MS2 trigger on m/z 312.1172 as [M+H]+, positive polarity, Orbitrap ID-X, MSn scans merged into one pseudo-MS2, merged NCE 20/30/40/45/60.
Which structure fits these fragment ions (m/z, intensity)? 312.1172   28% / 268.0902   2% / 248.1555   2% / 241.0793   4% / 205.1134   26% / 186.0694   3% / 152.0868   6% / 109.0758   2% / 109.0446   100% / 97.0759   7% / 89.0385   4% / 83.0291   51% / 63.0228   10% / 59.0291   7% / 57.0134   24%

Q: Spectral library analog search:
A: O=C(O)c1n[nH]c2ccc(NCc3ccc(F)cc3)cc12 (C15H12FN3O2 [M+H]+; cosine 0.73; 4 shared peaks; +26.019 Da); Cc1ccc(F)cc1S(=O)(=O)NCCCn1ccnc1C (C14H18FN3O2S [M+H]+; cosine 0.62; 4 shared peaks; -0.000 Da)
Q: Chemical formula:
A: C14H18FN3O2S
Q: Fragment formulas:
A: 109.0446 C7H6F+; 97.0759 C5H9N2+; 89.0385 C7H5+
Q: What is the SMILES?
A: Cc1cc(C)n(CCNS(=O)(=O)Cc2cccc(F)c2)n1
